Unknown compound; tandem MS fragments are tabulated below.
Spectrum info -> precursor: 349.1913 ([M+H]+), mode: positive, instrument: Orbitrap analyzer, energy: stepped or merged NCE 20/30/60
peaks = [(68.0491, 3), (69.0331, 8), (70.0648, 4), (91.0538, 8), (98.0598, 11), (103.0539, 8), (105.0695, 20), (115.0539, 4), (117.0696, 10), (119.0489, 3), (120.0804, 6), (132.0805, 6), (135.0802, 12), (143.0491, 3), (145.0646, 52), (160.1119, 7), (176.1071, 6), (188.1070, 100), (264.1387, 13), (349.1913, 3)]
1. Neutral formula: C22H24N2O2
2. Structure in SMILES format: O=C(NCc1ccc(CN2CCCC2=O)cc1)c1cccc2c1CCC2
